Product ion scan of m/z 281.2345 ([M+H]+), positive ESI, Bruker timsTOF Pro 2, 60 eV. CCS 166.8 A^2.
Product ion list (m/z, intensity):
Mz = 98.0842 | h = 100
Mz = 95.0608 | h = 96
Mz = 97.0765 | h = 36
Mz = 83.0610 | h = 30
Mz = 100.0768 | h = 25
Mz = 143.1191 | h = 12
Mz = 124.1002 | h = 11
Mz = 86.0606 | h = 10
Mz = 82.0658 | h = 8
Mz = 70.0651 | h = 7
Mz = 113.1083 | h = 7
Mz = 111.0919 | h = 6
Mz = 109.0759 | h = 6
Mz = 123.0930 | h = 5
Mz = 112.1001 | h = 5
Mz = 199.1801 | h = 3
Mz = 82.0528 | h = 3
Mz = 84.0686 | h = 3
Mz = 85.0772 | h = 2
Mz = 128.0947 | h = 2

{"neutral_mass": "280.2263", "fragments": "100.0768 C5H10NO+; 98.0842 C5H10N2+; 97.0765 C5H9N2+; 95.0608 C5H7N2+; 83.0610 C4H7N2+", "formula": "C15H28N4O", "rdbe": "4", "smiles": "Cn1ccnc1CN1CCN(CC(O)C(C)(C)C)CC1"}
